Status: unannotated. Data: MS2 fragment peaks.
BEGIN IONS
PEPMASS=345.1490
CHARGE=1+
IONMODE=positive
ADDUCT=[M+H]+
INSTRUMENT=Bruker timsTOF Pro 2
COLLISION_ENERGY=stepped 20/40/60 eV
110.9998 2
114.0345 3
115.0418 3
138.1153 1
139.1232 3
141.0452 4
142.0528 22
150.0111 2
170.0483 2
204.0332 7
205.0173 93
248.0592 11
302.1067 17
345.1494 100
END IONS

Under [M+H]+, neutral M equals 345.1490 - 1.0073 = 344.1417 Da.
Mass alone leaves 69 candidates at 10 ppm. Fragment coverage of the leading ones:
C13H18F2N6O3 +2.6 ppm, 91%
C11H20F4N6S +3.2 ppm, 88%
C18H21ClN4O +3.9 ppm, 100%
C17H21N4O2P +4.4 ppm, 100%
The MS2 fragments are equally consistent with C18H21ClN4O and with C17H21N4O2P; C18H21ClN4O is the formula (+3.9 ppm, RDBE 10).
Subformula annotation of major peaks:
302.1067 C16H17ClN3O+, loss of C2H5N
248.0592 C12H11ClN3O+, loss of C6H11N
205.0173 C10H6ClN2O+, loss of C8H16N2
204.0332 C10H7ClN3+, loss of C8H15NO
142.0528 C9H6N2+, loss of C9H16ClN2O
Give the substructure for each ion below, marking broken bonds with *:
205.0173 *C(=O)c1ccn(-c2cccc(Cl)c2)n1
142.0528 *c1cccc(-n2ccc(*)n2)c1
Everything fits O=C(c1ccn(-c2cccc(Cl)c2)n1)N1CCN2CCCCC2C1, a C18H21ClN4O molecule.
